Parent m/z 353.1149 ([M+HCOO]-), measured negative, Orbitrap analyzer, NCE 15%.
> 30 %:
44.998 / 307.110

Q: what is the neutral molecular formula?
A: C15H17FN2O4
Q: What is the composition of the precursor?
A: C16H18FN2O6-
Q: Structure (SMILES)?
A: COC(CNC(=O)CN1C(=O)CCC1=O)c1cccc(F)c1
